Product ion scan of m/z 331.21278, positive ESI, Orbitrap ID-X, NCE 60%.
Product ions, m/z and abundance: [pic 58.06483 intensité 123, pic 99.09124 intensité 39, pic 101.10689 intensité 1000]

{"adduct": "[M+H]+", "formula": "C18H26N4O2", "fragments": "101.10689 C5H13N2+; 99.09124 C5H11N2+; 58.06483 C3H8N+", "smiles": "CN1CCN(C(=O)NCC2CC(=O)N(Cc3ccccc3)C2)CC1"}
